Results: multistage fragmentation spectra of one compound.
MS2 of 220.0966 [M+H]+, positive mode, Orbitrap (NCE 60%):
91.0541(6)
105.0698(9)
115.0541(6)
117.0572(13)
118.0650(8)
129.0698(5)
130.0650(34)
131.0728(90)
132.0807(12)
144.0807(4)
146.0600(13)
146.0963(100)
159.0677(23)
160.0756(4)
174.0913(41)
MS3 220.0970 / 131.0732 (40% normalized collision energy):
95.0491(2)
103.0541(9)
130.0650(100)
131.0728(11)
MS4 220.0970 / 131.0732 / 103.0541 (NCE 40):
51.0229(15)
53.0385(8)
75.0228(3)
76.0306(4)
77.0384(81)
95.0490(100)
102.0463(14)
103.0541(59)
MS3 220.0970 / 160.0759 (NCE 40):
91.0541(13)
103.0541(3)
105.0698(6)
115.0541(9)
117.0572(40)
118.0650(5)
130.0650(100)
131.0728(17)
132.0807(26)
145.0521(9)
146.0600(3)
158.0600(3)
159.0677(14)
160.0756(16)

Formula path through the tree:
C12H14NO3+, minus C3H5O3 gives C9H9N+, minus CH2N gives C8H7+
C12H14NO3+, minus C2H4O2 gives C10H10NO+
Formula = C12H13NO3
Smiles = CN1C(=O)CC(C)(C(=O)O)c2ccccc21
Name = 1,4-dimethyl-2-oxo-1,2,3,4-tetrahydroquinoline-4-carboxylic acid
